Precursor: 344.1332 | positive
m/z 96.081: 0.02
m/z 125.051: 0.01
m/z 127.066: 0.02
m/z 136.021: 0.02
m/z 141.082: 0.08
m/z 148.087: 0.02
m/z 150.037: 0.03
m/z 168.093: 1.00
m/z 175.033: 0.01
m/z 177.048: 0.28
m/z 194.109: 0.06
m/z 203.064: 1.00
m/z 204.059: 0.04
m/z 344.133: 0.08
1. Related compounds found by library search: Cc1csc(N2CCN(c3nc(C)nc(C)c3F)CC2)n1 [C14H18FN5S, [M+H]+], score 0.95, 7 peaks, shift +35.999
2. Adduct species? [M+H]+
3. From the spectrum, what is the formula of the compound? C17H18FN5S
4. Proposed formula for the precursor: C17H19FN5S+
5. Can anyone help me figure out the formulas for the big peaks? 203.064 C11H11N2S+; 177.048 C9H9N2S+; 168.093 C8H11FN3+
6. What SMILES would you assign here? Cc1nc(C)c(F)c(N2CCN(c3nc4ccccc4s3)CC2)n1
7. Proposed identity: 2-[4-(5-fluoro-2,6-dimethylpyrimidin-4-yl)piperazin-1-yl]-1,3-benzothiazole
8. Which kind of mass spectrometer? Orbitrap ID-X
9. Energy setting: NCE 45
